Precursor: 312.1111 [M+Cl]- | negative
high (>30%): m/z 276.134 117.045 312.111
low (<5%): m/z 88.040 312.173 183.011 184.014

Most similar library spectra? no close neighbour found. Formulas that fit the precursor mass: C9H20ClN7O (-0.3 ppm), C9H19F4N3O2 (+1.3 ppm), C12H21F2N3S (-2.6 ppm), C14H22ClF2N (+2.9 ppm), C14H19N3O3 (-3.4 ppm); 6 CHNOPSFCl formulas within 5 ppm. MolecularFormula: C14H19N3O3. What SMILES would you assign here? CC(O)C(=O)NC(C)(CO)Cn1cnc2ccccc21. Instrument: Orbitrap ID-X. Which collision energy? merged NCE 15/20/60.
